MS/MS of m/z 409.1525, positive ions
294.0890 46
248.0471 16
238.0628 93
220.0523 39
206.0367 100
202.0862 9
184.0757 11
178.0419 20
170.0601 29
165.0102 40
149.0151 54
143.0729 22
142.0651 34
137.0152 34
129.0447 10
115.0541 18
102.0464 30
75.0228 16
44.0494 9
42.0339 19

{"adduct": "[M+H]+", "candidate_formulas": "C20H25ClN2O5 (+0.1 ppm), C11H27ClFN6O5P (-0.2 ppm), C20H31Cl2FOS (-1.1 ppm), C13H22ClFN8O4 (+3.8 ppm), C13H23Cl2FN10 (-3.9 ppm); 86 CHNOPSFCl formulas within 5 ppm", "formula": "C20H25ClN2O5", "fragments": "294.0890 C15H17ClNO3+; 238.0628 C12H13ClNO2+; 220.0523 C12H11ClNO+; 206.0367 C11H9ClNO+; 178.0419 C10H9ClN+; 170.0601 C11H8NO+; 143.0729 C10H9N+; 142.0651 C10H8N+", "smiles": "CCOC(=O)C1=C(COCCN)NC(C)=C(C(=O)OC)C1c1ccccc1Cl", "name": "Levamlodipine", "instrument": "Orbitrap ID-X, MSn scans merged into one pseudo-MS2", "collision_energy": "merged NCE 15/20/40/60"}
